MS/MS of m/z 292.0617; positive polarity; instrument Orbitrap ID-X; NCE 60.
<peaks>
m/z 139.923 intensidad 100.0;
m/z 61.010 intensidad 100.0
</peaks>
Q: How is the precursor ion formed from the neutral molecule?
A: [M+Na]+
Q: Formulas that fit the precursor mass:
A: C12H15NO4S (+1.1 ppm), C11H13FN3O2P (-1.7 ppm), C12H13ClFN3O (-2.4 ppm), C13H8FN5O (+4.4 ppm); 12 CHNOPSFCl formulas within 5 ppm
Q: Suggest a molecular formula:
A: C12H15NO4S
Q: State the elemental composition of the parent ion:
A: C12H15NNaO4S+
Q: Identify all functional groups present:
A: carboxylic acid, sulfonamide, benzene ring, piperidine
Q: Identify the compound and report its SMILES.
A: C1CCC(C(=O)O)N(S(=O)(=O)c2ccccc2)C1
